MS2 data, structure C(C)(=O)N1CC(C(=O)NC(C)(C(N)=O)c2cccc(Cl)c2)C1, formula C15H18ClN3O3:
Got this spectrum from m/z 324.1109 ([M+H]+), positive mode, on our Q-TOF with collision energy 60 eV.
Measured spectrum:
77.0396|23;
84.0452|57;
101.0391|58;
102.0479|84;
125.0161|126;
131.0725|29;
137.0158|243;
146.0607|48;
154.0428|1000
CCS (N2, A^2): 179.6
